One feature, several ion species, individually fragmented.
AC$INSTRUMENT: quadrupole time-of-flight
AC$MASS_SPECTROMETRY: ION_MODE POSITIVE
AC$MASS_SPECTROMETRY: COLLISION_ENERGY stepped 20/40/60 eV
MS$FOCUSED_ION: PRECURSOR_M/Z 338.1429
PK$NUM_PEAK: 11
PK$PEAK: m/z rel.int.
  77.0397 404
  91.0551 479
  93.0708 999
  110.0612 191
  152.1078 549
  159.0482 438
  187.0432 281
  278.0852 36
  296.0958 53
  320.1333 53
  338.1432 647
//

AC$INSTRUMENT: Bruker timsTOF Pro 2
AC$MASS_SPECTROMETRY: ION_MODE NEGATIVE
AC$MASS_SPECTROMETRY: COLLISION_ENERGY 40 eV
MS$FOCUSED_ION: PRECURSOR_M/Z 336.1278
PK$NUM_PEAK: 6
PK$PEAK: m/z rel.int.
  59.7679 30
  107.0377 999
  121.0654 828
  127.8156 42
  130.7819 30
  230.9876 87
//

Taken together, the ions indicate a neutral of 337.1356 from 338.1429 as [M+H]+; 337.1351 from 336.1278 as [M-H]-.
Q: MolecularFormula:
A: C17H23NO4S
Q: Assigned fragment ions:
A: from the [M-H]- precursor, 121.0654 C8H9O-; 107.0377 C6H5NO-
Q: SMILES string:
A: CCCOc1ccccc1NC(=O)C1CC12CCS(=O)(=O)CC2
